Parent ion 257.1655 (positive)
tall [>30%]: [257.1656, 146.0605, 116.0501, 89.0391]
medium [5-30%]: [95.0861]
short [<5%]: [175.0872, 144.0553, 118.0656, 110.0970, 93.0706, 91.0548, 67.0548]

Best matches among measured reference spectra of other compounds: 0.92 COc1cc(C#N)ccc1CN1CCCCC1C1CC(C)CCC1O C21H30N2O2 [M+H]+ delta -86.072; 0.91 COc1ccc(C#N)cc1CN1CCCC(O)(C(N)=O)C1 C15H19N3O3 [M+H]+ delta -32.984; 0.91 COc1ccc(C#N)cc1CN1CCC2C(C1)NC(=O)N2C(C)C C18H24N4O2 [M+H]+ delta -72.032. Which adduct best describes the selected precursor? [M+H]+. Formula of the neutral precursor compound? C16H20N2O. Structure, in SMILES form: COc1cc(C#N)ccc1CN1CCCC1C1CC1. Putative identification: 4-[(2-cyclopropylpyrrolidin-1-yl)methyl]-3-methoxybenzonitrile. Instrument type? Bruker timsTOF Pro 2. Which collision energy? stepped 20/40/60 eV.
